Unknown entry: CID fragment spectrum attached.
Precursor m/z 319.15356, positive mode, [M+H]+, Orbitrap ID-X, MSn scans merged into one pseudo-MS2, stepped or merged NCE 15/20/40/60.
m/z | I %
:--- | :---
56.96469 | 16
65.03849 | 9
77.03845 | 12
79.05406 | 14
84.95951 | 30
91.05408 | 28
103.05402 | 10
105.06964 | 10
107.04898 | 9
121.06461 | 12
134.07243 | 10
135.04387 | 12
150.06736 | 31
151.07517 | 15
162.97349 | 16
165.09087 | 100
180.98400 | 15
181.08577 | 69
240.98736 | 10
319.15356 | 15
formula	C18H22O5
smiles	COc1ccc(CCc2cc(OC)c(O)c(OC)c2)cc1OC
name	Chrysotoxine
main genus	Dendrobium
